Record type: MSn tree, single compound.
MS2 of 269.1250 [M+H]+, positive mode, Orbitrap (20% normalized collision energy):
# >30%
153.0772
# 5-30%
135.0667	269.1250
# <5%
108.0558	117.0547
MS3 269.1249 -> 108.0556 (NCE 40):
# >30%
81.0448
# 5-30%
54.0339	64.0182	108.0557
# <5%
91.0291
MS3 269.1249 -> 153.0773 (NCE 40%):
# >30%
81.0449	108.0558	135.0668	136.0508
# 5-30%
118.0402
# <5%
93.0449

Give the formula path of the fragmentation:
C11H17N4O4+ -(C6H11NO4)-> C5H6N3+
C11H17N4O4+ -(C5H8O3)-> C6H9N4O+
formula: C11H16N4O4
class: Organoheterocyclic compounds / Imidazodiazepines
name: pentostatin
smiles: OCC1OC(n2cnc3c2NC=NCC3O)CC1O
